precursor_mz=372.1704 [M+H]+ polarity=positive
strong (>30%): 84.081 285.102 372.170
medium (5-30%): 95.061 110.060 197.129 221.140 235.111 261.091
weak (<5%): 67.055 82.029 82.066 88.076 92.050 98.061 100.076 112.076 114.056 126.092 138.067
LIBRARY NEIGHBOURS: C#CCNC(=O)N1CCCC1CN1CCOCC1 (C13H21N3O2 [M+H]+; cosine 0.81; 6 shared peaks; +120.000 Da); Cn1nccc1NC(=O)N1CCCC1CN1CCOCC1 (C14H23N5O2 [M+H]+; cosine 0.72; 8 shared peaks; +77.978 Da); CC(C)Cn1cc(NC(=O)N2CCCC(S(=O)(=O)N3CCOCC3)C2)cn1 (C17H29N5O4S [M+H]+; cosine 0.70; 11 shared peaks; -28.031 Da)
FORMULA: C15H25N5O4S
FRAGMENTS: 285.102 C11H17N4O3S+, 235.111 C9H19N2O3S+, 221.140 C11H17N4O+, 110.060 C6H8NO+, 84.081 C5H10N+
RDBE: 6
SMILES: N(CCc1cn[nH]c1)C(=O)N1CCCC(S(=O)(=O)N2CCOCC2)C1
INSTRUMENT: Bruker timsTOF Pro 2
COLLISION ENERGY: 20/40/60 eV combined
CCS: 179.7
